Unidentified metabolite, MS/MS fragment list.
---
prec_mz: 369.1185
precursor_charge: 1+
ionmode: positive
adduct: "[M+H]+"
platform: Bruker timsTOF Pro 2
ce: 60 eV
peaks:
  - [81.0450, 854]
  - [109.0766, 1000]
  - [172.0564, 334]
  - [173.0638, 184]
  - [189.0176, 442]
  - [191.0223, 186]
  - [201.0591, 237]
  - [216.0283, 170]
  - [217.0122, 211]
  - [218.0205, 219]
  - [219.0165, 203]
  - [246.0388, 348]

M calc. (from [M+H]+): 369.1185 - 1.0073 = 368.1112 Da
We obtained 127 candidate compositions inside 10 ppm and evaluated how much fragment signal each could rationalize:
C13H17ClN8O3 0.0 ppm, 100%
C12H17N8O4P +0.5 ppm, 100%
C19H17FN4OS +1.4 ppm, 100%
C11H13FN10O4 +1.9 ppm, 100%
Both C19H17FN4OS and C13H17ClN8O3 account for the product ions equally. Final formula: C19H17FN4OS (+1.4 ppm, RDBE 13).
Main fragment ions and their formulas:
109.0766 C6H9N2+, loss of C13H9FN2OS
81.0450 C4H5N2+, loss of C15H13FN2OS
Annotation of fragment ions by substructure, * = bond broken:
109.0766 *Cc1ccn(CC)n1
The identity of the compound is CCn1ccc(Cc2nc3sc(C)c(-c4ccc(F)cc4)c3c(=O)[nH]2)n1, formula C19H17FN4OS.
